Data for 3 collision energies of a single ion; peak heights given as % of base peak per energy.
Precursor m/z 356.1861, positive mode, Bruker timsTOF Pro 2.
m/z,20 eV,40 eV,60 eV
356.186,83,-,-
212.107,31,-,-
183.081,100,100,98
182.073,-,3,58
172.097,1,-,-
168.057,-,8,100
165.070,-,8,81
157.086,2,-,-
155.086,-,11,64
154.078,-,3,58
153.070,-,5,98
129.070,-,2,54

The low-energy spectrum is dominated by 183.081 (C13H11O+), the high-energy spectrum by 168.057 (C12H8O+).
Adduct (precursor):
[M+H]+
Assign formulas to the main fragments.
212.107 C14H14NO+; 183.081 C13H11O+; 182.073 C13H10O+; 168.057 C12H8O+; 165.070 C13H9+; 155.086 C12H11+; 154.078 C12H10+; 153.070 C12H9+
Empirical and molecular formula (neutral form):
C21H25NO4
Annotated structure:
OC(=O)C(CNCc1cccc(Oc2ccccc2)c1)C1CCOCC1
